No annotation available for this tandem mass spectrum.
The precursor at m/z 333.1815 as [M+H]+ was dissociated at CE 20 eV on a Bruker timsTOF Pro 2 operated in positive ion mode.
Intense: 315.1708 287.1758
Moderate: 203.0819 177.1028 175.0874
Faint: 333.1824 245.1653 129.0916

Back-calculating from [M+H]+, 333.1815 - 1.0073 yields a neutral mass of 332.1742 Da.
Elemental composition C18H24N2O4 (+1.9 ppm, RDBE 8), picked from 35 formulas within 10 ppm.
Working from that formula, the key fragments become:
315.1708 C18H23N2O3+, loss of water (H2O)
287.1758 C17H23N2O2+, loss of formic acid (or H2O + CO) (CH2O2)
203.0819 C11H11N2O2+, loss of C7H14O2
177.1028 C10H13N2O+, loss of C8H12O3
175.0874 C10H11N2O+, loss of C8H14O3
Substructures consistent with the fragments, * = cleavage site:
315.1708 *C(=O)C(CC)(CC)CC(=O)Nc1ccc(N2CCCC2=O)cc1
287.1758 *C(CC)(CC)CC(=O)Nc1ccc(N2CCCC2=O)cc1
203.0819 *C(=O)Nc1ccc(N2CCCC2=O)cc1
177.1028 *Nc1ccc(N2CCCC2=O)cc1
Formula C18H24N2O4 - structure CCC(CC)(CC(=O)Nc1ccc(N2CCCC2=O)cc1)C(=O)O.
